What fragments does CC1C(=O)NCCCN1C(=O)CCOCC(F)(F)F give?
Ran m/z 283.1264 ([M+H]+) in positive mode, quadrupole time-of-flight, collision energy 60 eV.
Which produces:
113.0213=100
83.0102=26
84.0444=9
84.0806=8
86.0605=5
155.0317=4
112.0761=4
127.0363=3
CCS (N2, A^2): 153.4
